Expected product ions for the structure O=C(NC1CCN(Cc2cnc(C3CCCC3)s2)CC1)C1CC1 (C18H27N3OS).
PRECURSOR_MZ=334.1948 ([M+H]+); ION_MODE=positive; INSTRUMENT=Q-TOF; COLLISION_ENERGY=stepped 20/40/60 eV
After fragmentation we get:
+++ (30-100%) at m/z 98.007 [C4H4NS+]	166.070 [C9H12NS+]	334.195 [C18H28N3OS+].
++ (5-30%) at m/z 79.055 [C6H7+]	100.022 [C4H6NS+]	124.022 [C6H6NS+]	132.082 [C9H10N+]	149.043 [C9H9S+]	169.135 [C9H17N2O+].
+ (0-5%) at m/z 77.039 [C6H5+]	88.022	105.071	133.089 [C9H11N+]	193.106	194.109.
